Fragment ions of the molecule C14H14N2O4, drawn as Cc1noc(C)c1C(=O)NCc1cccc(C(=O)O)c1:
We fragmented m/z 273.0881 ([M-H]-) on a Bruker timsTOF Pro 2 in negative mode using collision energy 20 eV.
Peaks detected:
strong (>30%): 96.045 [C5H6NO-] 229.098 [C13H13N2O2-] 273.088 [C14H13N2O4-]
medium (5-30%): 104.050 [C7H6N-] 132.045 [C8H6NO-] 138.043 [C6H6N2O2-] 172.077
weak (<5%): 82.029 [C4H4NO-] 94.028 [C5H4NO-] 139.052 [C6H7N2O2-] 148.076 157.052 202.086 211.088 [C13H11N2O-]
